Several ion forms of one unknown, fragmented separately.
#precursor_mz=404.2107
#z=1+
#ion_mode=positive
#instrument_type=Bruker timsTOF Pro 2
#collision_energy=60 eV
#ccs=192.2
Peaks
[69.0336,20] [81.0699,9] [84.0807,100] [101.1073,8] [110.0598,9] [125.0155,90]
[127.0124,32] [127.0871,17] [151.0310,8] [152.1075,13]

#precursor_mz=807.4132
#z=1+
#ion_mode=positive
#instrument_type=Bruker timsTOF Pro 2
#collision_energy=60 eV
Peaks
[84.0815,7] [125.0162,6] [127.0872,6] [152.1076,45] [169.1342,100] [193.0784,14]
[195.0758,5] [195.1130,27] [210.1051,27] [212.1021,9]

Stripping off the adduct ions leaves 403.2034 from 404.2107 as [M+H]+; 403.2030 from 807.4132 as [2M+H]+.
formula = C22H30ClN3O2
fragments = from the [M+H]+ precursor, 152.1075 C9H14NO+; 127.0871 C6H11N2O+; 125.0155 C7H6Cl+; 84.0807 C5H10N+; 69.0336 C4H5O+
smiles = O=C(NCC1(c2cccc(Cl)c2)CCCC1)NC1CCN(C(=O)C2CC2)CC1
name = 3-{[1-(3-chlorophenyl)cyclopentyl]methyl}-1-(1-cyclopropanecarbonylpiperidin-4-yl)urea
